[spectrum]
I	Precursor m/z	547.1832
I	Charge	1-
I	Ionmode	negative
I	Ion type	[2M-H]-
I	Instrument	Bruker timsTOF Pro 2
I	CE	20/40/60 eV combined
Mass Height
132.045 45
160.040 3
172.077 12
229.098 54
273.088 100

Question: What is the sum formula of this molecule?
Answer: C14H14N2O4
Question: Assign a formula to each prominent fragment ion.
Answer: 273.088 C14H13N2O4-; 229.098 C13H13N2O2-; 160.040 C9H6NO2-; 132.045 C8H6NO-
Question: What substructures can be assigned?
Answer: carboxylic acid; amide; pyridine; pyrrolidine; furan
Question: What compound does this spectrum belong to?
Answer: (2R)-1-{5-methylfuro[3,2-b]pyridine-2-carbonyl}pyrrolidine-2-carboxylic acid
Question: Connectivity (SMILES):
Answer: O=C(c1cc2nc(C)ccc2o1)N1CCCC1C(=O)O
